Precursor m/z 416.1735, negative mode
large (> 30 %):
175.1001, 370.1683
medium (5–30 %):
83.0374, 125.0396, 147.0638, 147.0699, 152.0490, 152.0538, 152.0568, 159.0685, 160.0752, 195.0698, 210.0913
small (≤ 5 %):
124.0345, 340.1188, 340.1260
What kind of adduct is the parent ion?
[M+HCOO]-
Monoisotopic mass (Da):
371.1758
Candidate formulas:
C19H22FN5O2 (-1.2 ppm), C14H22F5N5O (+2.3 ppm), C21H26ClN3O (-3.1 ppm), C20H31Cl2NO (-8.0 ppm); 53 CHNOPSFCl formulas within 10 ppm
Chemical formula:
C19H22FN5O2
Annotate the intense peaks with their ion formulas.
370.1683 C19H21FN5O2-, 160.0752 C10H10NO-
SMILES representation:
COc1ccc(C(C)NC(=O)CCc2c(C)nc3ncnn3c2C)cc1F
Which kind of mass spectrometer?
Bruker timsTOF Pro 2
Which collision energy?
20/40/60 eV combined
Collision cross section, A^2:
194.9
